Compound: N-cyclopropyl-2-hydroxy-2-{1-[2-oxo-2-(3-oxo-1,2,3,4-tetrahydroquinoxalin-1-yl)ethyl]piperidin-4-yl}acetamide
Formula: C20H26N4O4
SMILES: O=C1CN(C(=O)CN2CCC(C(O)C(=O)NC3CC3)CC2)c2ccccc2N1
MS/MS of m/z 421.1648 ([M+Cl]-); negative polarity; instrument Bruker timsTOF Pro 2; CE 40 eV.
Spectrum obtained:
Tall: 147.056	209.129	385.188 | Medium: 133.041	197.130	237.125	300.134 | Short: 112.076	117.046	129.045	179.119
Collision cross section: 191.9
